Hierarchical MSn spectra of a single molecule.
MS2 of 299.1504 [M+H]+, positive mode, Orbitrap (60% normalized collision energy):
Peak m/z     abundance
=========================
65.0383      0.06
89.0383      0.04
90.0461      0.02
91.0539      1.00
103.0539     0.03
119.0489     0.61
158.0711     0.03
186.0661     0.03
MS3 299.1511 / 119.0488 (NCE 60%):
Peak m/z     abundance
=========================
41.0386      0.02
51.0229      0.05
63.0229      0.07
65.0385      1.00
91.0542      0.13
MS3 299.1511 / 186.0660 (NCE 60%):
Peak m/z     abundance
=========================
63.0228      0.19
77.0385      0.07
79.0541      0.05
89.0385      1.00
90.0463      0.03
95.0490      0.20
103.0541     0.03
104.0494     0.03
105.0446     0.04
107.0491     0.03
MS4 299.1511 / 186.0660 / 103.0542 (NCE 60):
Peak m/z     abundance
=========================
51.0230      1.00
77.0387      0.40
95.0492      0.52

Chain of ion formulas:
C16H19N4O2+, minus C8H12N4O gives C8H7O+
C16H19N4O2+, minus C6H11NO gives C10H8N3O+, minus C2HN3O gives C8H7+
FORMULA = C16H18N4O2
SMILES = O=C(c1cccc(Cn2ccnn2)c1)N1CC2COCC2C1
